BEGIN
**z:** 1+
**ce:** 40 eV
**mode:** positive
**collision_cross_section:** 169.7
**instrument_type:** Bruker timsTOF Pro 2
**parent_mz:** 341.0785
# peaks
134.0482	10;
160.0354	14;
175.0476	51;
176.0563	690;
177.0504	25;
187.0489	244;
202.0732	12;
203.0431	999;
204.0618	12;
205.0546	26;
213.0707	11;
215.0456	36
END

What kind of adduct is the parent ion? [M+H]+. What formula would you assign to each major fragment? 203.0431 C8H6F3N2O+, 187.0489 C8H6F3N2+, 175.0476 C7H6F3N2+. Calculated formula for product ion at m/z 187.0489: C8H6F3N2+. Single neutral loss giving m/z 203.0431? C4H10O3S. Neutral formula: C12H15F3N2O4S. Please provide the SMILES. COC(C)C(=O)Nc1cc(C(F)(F)F)ccc1NS(C)(=O)=O.
